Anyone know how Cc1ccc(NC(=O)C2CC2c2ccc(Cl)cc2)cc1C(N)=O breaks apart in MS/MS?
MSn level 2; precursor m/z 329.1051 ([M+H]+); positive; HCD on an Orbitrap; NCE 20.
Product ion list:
INTENSE [>30%]	125.0955	312.0785
MODERATE [5-30%]	46.0648
